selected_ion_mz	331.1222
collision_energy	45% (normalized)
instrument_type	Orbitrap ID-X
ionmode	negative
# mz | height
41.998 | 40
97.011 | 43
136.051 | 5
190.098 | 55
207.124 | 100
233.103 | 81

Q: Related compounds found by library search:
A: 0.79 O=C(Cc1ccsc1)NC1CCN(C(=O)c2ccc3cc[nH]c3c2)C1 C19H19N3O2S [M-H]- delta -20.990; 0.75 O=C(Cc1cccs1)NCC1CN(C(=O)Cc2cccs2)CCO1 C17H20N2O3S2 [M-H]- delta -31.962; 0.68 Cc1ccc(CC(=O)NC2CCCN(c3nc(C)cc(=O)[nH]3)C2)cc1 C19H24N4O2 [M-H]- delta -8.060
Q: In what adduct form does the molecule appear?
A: [M-H]-
Q: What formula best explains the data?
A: C16H20N4O2S
Q: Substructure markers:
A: 41.998 = cyanate
Q: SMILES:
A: Cc1cc(=O)nc(N2CCC(NC(=O)Cc3cccs3)CC2)[nH]1
Q: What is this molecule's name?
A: N-(1-(4-methyl-6-oxo-1,6-dihydropyrimidin-2-yl)piperidin-4-yl)-2-(thiophen-2-yl)acetamide
